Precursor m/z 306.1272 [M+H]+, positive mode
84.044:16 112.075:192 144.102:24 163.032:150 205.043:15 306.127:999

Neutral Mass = 305.1198
Formula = C15H19N3O2S
Precursor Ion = C15H20N3O2S+
Fragments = 163.032 C8H7N2S+, 112.075 C6H10NO+
Groups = amide, methoxy, benzene ring, thiazole
Smiles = COCCCNC(=O)C1CN(c2nc3ccccc3s2)C1
Instrument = Orbitrap ID-X
Collision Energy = NCE 20%
